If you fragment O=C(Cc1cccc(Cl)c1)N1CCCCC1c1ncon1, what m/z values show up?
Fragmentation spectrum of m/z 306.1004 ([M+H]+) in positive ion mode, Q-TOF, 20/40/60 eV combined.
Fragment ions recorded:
84.081 100 C5H10N+
125.016 49 C7H6Cl+
154.098 48 C7H12N3O+
236.084 8 C13H15ClNO+
306.101 7 C15H17ClN3O2+
89.039 5 C7H5+
99.000 3
126.103 2 C6H12N3+
